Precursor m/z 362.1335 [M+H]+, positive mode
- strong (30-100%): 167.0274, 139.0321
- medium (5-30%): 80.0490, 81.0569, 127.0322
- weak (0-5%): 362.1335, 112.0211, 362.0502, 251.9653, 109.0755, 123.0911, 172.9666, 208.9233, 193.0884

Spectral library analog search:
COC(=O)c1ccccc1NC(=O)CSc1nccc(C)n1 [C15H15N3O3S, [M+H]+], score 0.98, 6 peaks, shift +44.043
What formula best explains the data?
C21H19N3OS
Proposed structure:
Cc1ccnc(SCC(=O)N2c3ccccc3CCc3ccccc32)n1
Instrument:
Orbitrap ID-X
Which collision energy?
NCE 20/30/60 merged
